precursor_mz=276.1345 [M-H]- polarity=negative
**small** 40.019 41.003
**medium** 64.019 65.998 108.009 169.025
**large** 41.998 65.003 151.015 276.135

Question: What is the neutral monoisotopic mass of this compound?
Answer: 277.1426
Question: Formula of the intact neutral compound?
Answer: C14H19N3O3
Question: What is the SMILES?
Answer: CC1(C)CC2CN(C(=O)Cc3cc(=O)[nH]c(=O)[nH]3)CC21
Question: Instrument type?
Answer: Orbitrap ID-X, MSn scans merged into one pseudo-MS2
Question: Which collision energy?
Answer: merged NCE 20/40/45/60
